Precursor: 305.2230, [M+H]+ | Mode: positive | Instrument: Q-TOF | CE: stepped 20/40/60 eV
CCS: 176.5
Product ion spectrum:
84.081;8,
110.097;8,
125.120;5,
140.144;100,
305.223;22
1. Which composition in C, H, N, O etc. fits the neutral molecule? C18H28N2O2
2. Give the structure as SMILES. CC(C)C(C(=O)NCc1cccc(CO)c1)N1CCCCC1
